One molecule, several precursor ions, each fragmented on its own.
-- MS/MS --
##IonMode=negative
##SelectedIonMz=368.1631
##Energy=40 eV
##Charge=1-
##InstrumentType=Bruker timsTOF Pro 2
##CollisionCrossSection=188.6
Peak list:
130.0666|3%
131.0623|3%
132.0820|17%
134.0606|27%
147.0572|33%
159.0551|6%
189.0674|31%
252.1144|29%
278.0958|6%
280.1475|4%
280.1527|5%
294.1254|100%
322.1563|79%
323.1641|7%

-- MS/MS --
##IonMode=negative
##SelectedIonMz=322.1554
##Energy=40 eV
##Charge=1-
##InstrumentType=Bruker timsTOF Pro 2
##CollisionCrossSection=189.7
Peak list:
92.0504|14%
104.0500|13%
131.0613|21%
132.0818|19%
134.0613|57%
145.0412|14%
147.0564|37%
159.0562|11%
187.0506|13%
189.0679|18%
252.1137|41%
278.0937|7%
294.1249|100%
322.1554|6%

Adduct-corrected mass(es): 323.1649 from 368.1631 as [M+HCOO]-; 323.1627 from 322.1554 as [M-H]-.
FORMULA: C19H21N3O2
FRAGMENTS: from the [M+HCOO]- precursor, 322.1563 C19H20N3O2-, 294.1254 C17H16N3O2-, 252.1144 C15H14N3O-, 189.0674 C10H9N2O2-, 147.0572 C8H7N2O-
SMILES: c1(NC(C)=O)cccc(C(=O)NCC2(c3ccccn3)CCC2)c1
NAME: 3-acetamido-N-{[1-(pyridin-2-yl)cyclobutyl]methyl}benzamide
